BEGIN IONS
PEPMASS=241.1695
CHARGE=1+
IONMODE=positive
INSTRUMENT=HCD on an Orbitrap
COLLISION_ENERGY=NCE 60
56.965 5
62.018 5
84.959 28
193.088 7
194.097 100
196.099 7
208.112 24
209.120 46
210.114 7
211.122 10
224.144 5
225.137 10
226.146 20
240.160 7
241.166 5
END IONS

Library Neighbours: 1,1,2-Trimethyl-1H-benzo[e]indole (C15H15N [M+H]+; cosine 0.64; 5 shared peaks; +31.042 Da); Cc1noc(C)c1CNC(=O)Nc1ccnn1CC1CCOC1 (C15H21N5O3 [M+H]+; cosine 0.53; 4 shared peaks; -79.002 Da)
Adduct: [M+H]+
Formula: C16H20N2
Precursor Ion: C16H21N2+
Fragments: 226.146 C15H18N2+, 209.120 C15H15N+, 208.112 C15H14N+, 194.097 C14H12N+, 193.088 C14H11N+
Class: Benzenoids > Benzene and substituted derivatives > Biphenyls and derivatives
Name: 3,3',5,5'-Tetramethylbenzidine
Smiles: Cc1cc(-c2cc(C)c(N)c(C)c2)cc(C)c1N
